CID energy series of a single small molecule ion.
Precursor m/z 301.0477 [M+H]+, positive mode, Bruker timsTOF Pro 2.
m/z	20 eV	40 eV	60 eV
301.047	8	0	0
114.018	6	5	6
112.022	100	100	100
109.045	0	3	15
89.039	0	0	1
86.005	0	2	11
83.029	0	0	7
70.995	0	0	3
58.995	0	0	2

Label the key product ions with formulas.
112.022 C5H6NS+; 109.045 C7H6F+; 86.005 C3H4NS+
So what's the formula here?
C12H13FN2O2S2
Molecular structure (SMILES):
c1cc(F)cc(S(=O)(=O)NC(C)c2nccs2)c1C
